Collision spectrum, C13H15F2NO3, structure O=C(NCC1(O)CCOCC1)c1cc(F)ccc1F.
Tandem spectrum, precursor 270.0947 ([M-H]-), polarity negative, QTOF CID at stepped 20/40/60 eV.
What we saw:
| m/z | rel. int. | ion |
|---|---|---|
| 73.009 | 178 | C6H- |
| 93.015 | 999 | C6H2F- |
| 111.026 | 28 |  |
| 113.021 | 766 | C6H3F2- |
| 156.067 | 308 | C7H10NO3- |
| 250.088 | 57 | C13H13FNO3- |
| 270.095 | 440 | C13H14F2NO3- |
CCS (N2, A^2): 158.9
